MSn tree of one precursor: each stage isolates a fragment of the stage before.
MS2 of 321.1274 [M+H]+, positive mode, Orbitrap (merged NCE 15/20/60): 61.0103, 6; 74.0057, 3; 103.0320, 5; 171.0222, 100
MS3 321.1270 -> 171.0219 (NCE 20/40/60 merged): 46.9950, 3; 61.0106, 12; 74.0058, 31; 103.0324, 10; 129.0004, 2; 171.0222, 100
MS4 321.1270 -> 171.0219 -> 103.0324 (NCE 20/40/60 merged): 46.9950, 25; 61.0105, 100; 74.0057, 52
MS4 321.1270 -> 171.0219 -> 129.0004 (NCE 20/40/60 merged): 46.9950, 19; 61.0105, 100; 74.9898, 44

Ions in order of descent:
C16H21N2O3S+ -(C10H14O)-> C6H7N2O2S+ -(CH2N2)-> C5H5O2S+
Question: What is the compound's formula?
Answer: C16H20N2O3S
Question: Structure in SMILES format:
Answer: CCCOc1ccc(Cc2c(O)nc(SC)[nH]c2=O)cc1C
